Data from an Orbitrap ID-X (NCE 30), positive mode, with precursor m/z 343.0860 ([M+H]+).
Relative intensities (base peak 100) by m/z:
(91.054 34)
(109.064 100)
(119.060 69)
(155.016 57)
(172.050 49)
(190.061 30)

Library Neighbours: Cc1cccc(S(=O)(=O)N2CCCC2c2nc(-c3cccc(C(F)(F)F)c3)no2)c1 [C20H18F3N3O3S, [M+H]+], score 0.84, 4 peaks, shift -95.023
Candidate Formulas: C16H14N4O3S (+0.2 ppm), C9H8F6N8 (+3.3 ppm), C11H9F3N8O2 (-3.9 ppm), C13H21ClF2N2S2 (-4.5 ppm), C14H19N2O4PS (-4.7 ppm); 51 CHNOPSFCl formulas within 5 ppm
Formula: C16H14N4O3S
Smiles: Cc1ccc(S(=O)(=O)NC(=O)c2cnn(-c3ccccc3)n2)cc1
